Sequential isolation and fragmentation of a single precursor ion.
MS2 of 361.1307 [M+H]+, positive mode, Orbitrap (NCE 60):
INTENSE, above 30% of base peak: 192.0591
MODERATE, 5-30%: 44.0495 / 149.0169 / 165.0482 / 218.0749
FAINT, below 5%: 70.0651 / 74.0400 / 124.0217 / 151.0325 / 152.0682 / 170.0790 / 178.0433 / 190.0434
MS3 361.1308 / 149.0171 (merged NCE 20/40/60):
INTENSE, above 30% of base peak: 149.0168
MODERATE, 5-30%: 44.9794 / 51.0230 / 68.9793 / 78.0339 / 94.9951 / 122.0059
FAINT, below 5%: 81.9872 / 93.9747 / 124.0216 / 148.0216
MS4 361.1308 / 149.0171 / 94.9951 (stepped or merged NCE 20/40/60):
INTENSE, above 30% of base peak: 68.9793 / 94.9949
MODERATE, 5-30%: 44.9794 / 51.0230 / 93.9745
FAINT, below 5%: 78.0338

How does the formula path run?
C15H20F3N4OS+, minus C8H15F3N2O gives C7H5N2S+, minus C2H2N2 gives C5H3S+
Question: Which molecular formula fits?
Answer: C15H19F3N4OS
Question: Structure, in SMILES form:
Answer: Cc1cc2c(N3CCN(CC(C)(O)C(F)(F)F)CC3)ncnc2s1
